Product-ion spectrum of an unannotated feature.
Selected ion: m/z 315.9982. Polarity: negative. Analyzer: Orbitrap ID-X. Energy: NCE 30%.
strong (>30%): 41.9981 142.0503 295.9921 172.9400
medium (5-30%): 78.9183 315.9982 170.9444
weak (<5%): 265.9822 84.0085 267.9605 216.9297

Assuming [M-H]-, what neutral mass results? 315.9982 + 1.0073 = 317.0055 Da.
Allowing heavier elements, C12H13BrFNO3 fits at -2.5 ppm (RDBE 6).
Fragment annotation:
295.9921 C12H11BrNO3-, loss of hydrogen fluoride (FH)
172.9400 C6H3BrF-, loss of C6H9NO3
142.0503 C6H8NO3-, loss of C6H4BrF
78.9183 Br-, loss of C12H12FNO3; bromide
41.9981 CNO-, loss of C11H12BrFO2; cyanate
Suggested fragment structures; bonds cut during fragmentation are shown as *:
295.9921 *c1cc(Br)ccc1C(=O)NC1(CO)CCOC1
172.9400 *c1ccc(Br)cc1F
142.0503 *C(=O)NC1(CO)CCOC1
The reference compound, O=C(NC1(CO)CCOC1)c1ccc(Br)cc1F, has the formula C12H13BrFNO3.
